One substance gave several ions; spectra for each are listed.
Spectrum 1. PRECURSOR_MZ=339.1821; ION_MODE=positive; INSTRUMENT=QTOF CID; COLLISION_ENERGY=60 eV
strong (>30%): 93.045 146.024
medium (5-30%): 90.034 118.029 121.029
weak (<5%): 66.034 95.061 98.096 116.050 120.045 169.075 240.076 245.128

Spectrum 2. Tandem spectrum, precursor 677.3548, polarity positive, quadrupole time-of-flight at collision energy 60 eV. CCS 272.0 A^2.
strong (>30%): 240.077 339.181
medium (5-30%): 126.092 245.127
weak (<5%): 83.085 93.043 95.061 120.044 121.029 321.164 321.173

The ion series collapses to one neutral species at 338.1748 from 339.1821 as [M+H]+; 338.1738 from 677.3548 as [2M+H]+.
FORMULA: C19H22N4O2
FRAGMENTS: from the [M+H]+ precursor, 146.024 C8H4NO2+, 118.029 C7H4NO+, 95.061 C5H7N2+, 93.045 C5H5N2+, 90.034 C6H4N+
SMILES: Cc1nccc(C(=O)Nc2ccc(C(=O)N3CCCCCC3)cc2)n1
